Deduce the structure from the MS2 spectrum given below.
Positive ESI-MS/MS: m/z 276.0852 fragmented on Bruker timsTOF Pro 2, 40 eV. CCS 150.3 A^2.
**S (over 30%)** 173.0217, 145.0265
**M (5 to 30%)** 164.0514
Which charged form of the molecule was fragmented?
[M+H]+
So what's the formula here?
C12H12F3NO3
functional_groups:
carboxylic acid, amide, benzene ring, trifluoromethyl
Structure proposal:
CN(CCC(=O)O)C(=O)c1ccccc1C(F)(F)F
